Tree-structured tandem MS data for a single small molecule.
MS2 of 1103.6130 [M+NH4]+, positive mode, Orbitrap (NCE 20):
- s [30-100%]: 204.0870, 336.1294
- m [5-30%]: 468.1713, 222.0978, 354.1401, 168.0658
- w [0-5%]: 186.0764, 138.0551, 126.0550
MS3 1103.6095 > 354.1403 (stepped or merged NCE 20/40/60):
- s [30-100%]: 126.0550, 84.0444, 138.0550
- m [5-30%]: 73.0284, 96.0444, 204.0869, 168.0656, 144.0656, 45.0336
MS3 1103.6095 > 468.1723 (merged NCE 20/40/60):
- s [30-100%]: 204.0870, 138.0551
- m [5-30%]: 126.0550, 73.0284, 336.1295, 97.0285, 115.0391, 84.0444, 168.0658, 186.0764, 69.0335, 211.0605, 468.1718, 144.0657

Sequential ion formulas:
C54H91N2O21+ -(C36H61NO8)-> C18H30NO13+
Q: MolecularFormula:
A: C54H87NO21
Q: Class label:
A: Terpene glycosides
Q: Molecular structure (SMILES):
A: CC(=O)NC1C(OC2CCC3(C)C(CCC4(C)C3CC=C3C5CC(C)(C)CCC5(C(=O)OC5OC(CO)C(O)C(O)C5O)CCC34C)C2(C)C)OC(COC2OCC(O)C(O)C2OC2OCC(O)C(O)C2O)C(O)C1O
